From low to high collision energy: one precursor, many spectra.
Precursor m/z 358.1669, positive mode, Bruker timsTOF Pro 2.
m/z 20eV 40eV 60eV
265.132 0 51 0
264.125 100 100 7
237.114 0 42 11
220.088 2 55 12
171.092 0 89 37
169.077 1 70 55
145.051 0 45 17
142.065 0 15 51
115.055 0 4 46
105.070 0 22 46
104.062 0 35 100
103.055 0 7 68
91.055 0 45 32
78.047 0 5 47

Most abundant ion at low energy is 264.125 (C15H14N5+); at high energy it is 104.062 (C8H8+).
adduct: [M+H]+
fragments: 264.125 C15H14N5+, 169.077 C11H9N2+, 145.051 C7H5N4+, 105.070 C8H9+, 104.062 C8H8+, 103.055 C8H7+, 91.055 C7H7+, 78.047 C6H6+
formula: C21H19N5O
smiles: c1ccc(OCc2cccc(CNc3cncc(-n4cccn4)n3)c2)cc1
